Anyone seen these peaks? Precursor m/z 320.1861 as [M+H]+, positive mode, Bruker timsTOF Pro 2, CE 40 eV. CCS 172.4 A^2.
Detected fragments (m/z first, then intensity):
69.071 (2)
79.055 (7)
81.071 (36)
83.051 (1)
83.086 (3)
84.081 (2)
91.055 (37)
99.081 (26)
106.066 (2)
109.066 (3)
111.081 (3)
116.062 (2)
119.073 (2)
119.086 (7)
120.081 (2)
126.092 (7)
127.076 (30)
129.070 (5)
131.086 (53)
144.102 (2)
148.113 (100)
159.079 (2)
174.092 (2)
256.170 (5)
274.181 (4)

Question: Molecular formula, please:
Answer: C18H25NO4
Question: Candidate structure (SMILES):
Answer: CCC(CNC(=O)C1CCOC(C)C1)(C(=O)O)c1ccccc1
